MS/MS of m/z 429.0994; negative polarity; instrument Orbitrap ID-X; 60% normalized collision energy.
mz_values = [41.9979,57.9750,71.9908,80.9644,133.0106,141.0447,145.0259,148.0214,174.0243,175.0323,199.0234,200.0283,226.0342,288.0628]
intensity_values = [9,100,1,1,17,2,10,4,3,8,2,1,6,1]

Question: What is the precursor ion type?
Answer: [M-H]-
Question: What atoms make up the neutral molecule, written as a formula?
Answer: C21H17F3N4OS
Question: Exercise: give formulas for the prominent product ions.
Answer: 41.9979 CNO-
Question: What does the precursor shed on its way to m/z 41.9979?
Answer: C20H16F3N3S
Question: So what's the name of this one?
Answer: N-({2-ETHYL-6-PHENYLIMIDAZO[2,1-B][1,3,4]THIADIAZOL-5-YL}METHYL)-4-(TRIFLUOROMETHYL)BENZAMIDE
Question: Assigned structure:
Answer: FC(F)(F)c1ccc(C(=O)NCc2c(-c3ccccc3)nc3sc(CC)nn23)cc1
